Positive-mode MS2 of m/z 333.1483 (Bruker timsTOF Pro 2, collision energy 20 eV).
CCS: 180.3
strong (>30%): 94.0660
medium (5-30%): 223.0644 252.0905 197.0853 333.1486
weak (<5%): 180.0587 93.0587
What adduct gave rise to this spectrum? [M+H]+
Formula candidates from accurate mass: C17H21ClN4O (+1.9 ppm), C12H26F2N2O2S2 (+1.9 ppm), C17H20F4O2 (+3.3 ppm), C17H29ClS2 (+3.3 ppm); 56 CHNOPSFCl formulas within 10 ppm
What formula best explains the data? C17H21ClN4O
Product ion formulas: 252.0905 C12H15ClN3O+, 223.0644 C11H12ClN2O+, 197.0853 C10H14ClN2+, 180.0587 C10H11ClN+, 94.0660 C6H8N+
SMILES: Cn1cccc1CNC(=O)NC1CCN(c2ccc(Cl)cc2)C1
Identify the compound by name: 1-[1-(4-chlorophenyl)pyrrolidin-3-yl]-3-[(1-methyl-1H-pyrrol-2-yl)methyl]urea
